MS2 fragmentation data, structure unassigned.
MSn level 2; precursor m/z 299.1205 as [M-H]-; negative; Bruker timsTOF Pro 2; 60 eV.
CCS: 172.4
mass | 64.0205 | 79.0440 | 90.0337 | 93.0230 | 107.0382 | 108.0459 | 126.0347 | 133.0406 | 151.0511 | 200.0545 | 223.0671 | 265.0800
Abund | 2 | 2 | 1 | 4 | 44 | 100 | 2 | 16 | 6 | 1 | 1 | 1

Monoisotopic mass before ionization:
300.1274
Molecular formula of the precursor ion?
C17H16FN2O2-
Formula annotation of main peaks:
151.0511 C7H7N2O2-, 133.0406 C7H5N2O-, 108.0459 C6H6NO-, 107.0382 C6H5NO-
m/z 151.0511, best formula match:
C7H7N2O2-
Neutral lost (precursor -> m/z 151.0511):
C10H9F
Write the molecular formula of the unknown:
C17H17FN2O2
Equivalents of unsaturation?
10
Key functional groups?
amide; benzene ring; pyridine; aryl fluoride
Suggested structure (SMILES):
Cc1cc(=O)c(C(=O)N2Cc3cc(F)ccc3CC2C)c[nH]1
